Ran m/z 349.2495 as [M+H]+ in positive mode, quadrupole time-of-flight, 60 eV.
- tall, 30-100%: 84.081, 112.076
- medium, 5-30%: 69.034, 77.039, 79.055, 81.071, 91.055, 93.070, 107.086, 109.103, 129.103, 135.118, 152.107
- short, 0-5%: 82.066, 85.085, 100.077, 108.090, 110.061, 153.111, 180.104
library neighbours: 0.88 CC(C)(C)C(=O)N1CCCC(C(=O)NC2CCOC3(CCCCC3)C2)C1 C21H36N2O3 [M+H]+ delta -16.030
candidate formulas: C17H33FN2O4 (-0.6 ppm), C18H37O4P (-2.1 ppm), C20H32N2O3 (+2.7 ppm), C14H33N6O2P (+5.6 ppm), C20H35ClF2 (+7.7 ppm); 17 CHNOPSFCl formulas within 10 ppm
formula: C20H32N2O3
smiles: O=C(NC1CCOC2(CCCCC2)C1)C1CCCN(C(=O)C2CC2)C1
